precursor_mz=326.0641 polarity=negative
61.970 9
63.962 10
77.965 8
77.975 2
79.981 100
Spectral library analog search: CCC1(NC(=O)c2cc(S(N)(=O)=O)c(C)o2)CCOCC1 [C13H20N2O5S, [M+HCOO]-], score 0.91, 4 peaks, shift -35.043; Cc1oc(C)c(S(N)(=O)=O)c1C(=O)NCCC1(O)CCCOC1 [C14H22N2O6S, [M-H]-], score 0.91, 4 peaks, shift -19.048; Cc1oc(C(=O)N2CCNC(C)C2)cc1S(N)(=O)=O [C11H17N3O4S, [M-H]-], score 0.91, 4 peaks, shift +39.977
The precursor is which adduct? [M-H]-
Formula: C13H17N3O3S2
Annotate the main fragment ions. 79.981 H2NO2S-, 63.962 O2S-, 61.970 NOS-
Which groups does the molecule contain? sulfonamide; benzene ring; thiazole
Proposed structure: N(Cc1ccccc1OCC)c1nc(C)c(S(N)(=O)=O)s1
Title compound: 2-{[(2-ethoxyphenyl)methyl]amino}-4-methyl-1,3-thiazole-5-sulfonamide
Which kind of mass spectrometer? Bruker timsTOF Pro 2
Which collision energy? 60 eV
CCS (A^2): 177.2
